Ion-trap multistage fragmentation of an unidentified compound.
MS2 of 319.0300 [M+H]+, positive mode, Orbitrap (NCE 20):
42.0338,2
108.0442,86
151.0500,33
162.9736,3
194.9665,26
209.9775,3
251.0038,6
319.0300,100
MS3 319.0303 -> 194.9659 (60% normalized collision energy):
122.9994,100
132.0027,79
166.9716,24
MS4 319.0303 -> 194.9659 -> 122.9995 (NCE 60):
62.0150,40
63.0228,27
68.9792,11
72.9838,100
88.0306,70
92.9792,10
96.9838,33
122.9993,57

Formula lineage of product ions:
C15H12ClN2O2S+ -(C6H8N2O)-> C9H4ClOS+
From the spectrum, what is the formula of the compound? C15H11ClN2O2S
Record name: 3-chloro-N'-[1-(2-furyl)ethylidene]-1-benzothiophene-2-carbohydrazide
Structure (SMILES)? CC(=NNC(=O)c1sc2ccccc2c1Cl)c1ccco1
